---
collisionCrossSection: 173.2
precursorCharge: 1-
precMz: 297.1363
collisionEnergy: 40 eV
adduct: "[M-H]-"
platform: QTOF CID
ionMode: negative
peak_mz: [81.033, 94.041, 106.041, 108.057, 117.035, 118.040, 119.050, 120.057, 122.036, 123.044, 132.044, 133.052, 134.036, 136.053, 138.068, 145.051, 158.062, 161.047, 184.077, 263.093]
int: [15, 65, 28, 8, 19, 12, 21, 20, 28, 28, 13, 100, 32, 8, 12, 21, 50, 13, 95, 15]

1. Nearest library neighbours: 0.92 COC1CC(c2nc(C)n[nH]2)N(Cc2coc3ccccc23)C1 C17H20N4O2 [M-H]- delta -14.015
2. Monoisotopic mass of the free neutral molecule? 298.1430
3. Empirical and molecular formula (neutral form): C16H18N4O2
4. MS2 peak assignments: 184.077 C12H10NO-; 133.052 C6H5N4-; 94.041 C4H4N3-
5. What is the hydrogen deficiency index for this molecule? 10
6. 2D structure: COC1CC(c2ncn[nH]2)N(Cc2coc3ccccc23)C1
